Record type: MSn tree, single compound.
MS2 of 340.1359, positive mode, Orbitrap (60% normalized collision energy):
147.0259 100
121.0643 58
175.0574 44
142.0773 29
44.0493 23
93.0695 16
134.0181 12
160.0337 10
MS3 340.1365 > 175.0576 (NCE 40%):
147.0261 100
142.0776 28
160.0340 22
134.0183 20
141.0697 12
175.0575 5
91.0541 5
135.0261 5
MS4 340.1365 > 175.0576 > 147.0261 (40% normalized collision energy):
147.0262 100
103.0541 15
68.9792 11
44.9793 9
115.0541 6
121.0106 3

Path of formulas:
C20H22NO2S+ -(C9H11NO2)-> C11H11S+ -(C2H4)-> C9H7S+
How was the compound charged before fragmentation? [M+H]+. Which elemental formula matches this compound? C20H21NO2S. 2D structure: CC(Cc1csc2ccccc12)NC(=O)C(C)Oc1ccccc1.
